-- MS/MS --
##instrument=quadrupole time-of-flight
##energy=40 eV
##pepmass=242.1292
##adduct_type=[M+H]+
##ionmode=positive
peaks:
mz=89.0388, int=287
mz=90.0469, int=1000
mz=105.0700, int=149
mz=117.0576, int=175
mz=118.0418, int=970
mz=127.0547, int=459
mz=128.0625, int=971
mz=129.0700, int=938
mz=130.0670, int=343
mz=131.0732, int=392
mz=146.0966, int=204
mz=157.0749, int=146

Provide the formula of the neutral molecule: C14H15N3O. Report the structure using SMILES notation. O=C(NC1CC1)c1ccc(Cn2cccn2)cc1.
